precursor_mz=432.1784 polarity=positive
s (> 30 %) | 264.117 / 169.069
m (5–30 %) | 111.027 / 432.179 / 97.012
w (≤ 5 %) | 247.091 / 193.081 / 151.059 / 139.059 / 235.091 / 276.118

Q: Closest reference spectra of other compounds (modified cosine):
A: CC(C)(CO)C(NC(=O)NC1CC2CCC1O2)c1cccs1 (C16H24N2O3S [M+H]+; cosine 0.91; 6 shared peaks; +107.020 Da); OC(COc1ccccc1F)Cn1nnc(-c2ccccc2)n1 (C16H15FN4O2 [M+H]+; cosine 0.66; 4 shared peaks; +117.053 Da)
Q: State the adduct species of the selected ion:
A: [M+H]+
Q: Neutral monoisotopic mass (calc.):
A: 431.1701
Q: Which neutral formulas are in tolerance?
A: C12H30N7O6PS (-1.1 ppm), C11H27Cl2F4N9 (+2.0 ppm), C22H29N3O2S2 (+2.3 ppm), C13H28Cl2FN9O2 (-3.7 ppm), C13H28F2N7O3PS (+7.2 ppm); 152 CHNOPSFCl formulas within 10 ppm
Q: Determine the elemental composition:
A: C22H29N3O2S2
Q: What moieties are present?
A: amide, alcohol, secondary amine, nitrile, thiophene
Q: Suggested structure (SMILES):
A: s1c2c(c(C#N)c1NC(=O)CCNC(c1cccs1)C(C)(C)CO)CCCCC2
Q: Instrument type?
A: Bruker timsTOF Pro 2
Q: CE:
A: 20 eV
Q: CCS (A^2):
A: 205.1
